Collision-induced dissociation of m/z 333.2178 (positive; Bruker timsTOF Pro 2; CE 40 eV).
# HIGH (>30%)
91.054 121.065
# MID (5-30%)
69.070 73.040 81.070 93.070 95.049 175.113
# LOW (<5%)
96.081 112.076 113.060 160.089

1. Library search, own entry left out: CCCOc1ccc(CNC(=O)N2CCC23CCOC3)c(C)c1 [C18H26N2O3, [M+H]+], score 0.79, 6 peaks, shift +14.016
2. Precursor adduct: [M+H]+
3. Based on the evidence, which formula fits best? C19H28N2O3
4. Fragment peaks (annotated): 175.113 C12H15O+, 121.065 C8H9O+, 95.049 C6H7O+, 93.070 C7H9+, 91.054 C7H7+, 81.070 C6H9+, 73.040 C2H5N2O+, 69.070 C5H9+
5. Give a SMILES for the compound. OC(C)(C)C1CN(C(=O)NCC2(c3ccccc3OC)CCC2)C1
